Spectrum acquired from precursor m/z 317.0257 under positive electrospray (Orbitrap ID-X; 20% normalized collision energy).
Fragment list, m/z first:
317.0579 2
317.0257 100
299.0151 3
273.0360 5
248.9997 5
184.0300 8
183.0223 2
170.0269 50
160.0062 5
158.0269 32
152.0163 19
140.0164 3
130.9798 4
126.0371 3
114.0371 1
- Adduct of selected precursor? [M+H]+
- Formula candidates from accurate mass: C11H12N2O5S2 (-1.1 ppm), C19H8O3S (-3.1 ppm), C19H5FO4 (+3.9 ppm), C11H15ClF2O2S2 (+4.5 ppm); 44 CHNOPSFCl formulas within 5 ppm
- What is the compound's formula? C11H12N2O5S2
- Ring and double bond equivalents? 7
- Identify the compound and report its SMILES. Cc1nc(CCNS(=O)(=O)c2ccoc2)sc1C(=O)O
